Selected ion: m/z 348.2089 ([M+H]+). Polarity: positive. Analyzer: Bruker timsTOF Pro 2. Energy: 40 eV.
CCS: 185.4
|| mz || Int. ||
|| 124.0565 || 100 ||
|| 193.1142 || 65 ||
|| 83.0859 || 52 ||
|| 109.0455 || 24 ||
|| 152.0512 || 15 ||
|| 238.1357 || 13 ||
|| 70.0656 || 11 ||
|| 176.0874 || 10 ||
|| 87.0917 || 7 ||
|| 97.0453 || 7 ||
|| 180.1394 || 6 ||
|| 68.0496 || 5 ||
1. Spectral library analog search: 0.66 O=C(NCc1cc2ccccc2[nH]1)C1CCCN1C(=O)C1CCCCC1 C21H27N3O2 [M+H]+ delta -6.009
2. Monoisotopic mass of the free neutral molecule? 347.2009
3. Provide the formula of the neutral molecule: C19H26FN3O2
4. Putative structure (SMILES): NC(=O)C(NC1CCN(C(=O)C2CCCCC2)C1)c1ccc(F)cc1
